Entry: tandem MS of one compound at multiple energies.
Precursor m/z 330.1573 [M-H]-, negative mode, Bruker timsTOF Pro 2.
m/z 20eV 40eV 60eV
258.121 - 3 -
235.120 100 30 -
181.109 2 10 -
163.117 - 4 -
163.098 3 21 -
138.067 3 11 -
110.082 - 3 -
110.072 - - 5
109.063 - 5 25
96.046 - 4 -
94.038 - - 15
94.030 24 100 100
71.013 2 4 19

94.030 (C5H4NO-) becomes the base peak at high energy, while 235.120 (C11H15N4O2-) holds that role at low energy.
{"formula": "C16H21N5O3", "smiles": "CCc1n[nH]c(C2CN(C(=O)CCn3ccccc3=O)CCO2)n1"}
